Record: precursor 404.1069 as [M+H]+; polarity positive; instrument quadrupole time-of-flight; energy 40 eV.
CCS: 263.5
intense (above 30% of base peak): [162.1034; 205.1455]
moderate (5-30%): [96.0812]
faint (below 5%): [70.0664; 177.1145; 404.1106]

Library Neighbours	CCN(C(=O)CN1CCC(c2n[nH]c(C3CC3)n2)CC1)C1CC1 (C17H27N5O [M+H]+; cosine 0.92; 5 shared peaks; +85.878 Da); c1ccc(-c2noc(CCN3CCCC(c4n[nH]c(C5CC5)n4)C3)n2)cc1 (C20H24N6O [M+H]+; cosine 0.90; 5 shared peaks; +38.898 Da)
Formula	C18H22BrN5O
Fragments	205.1455 C11H17N4+; 162.1034 C9H12N3+; 96.0812 C6H10N+
Smiles	O=C(CN1CCC(c2n[nH]c(C3CC3)n2)CC1)Nc1ccc(Br)cc1
